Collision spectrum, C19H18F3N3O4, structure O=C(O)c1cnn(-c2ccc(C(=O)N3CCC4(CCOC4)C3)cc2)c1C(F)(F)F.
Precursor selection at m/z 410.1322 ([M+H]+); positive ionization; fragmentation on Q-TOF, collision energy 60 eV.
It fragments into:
DOMINANT [> 30 %] | 283.034 [C12H6F3N2O3+]	255.038 [C11H6F3N2O2+]
INTERMEDIATE [5–30 %] | 237.028 [C13H5N2O3+]	235.032	209.033 [C10H4F3N2+]	191.042	167.043	159.036
